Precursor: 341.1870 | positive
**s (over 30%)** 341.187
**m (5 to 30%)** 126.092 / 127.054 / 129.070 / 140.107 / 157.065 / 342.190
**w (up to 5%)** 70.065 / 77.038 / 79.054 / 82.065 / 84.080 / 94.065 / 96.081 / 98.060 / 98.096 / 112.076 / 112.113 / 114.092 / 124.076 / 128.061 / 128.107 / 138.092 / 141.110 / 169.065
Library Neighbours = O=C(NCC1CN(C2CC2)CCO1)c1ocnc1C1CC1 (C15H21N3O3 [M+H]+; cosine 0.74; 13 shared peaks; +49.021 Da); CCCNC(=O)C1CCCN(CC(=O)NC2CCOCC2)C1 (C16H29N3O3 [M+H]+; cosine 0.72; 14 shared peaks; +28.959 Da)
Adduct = [M+H]+
Candidate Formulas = C20H24N2O3 (+3.0 ppm), C16H30ClFO4 (-5.7 ppm), C17H25F5O (-8.3 ppm), C13H29FN4OS2 (+8.9 ppm); 41 CHNOPSFCl formulas within 10 ppm
Formula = C20H24N2O3
Fragments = 157.065 C11H9O+; 140.107 C8H14NO+; 129.070 C10H9+; 127.054 C10H7+; 126.092 C7H12NO+; 96.081 C6H10N+; 94.065 C6H8N+; 84.080 C5H10N+
Groups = amide, tertiary amine, benzene ring, morpholine
Smiles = C1C(CNC(=O)COc2ccc3ccccc3c2)OCCN1C1CC1
Instrument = Bruker timsTOF Pro 2
Collision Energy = stepped 20/40/60 eV
Ccs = 172.8
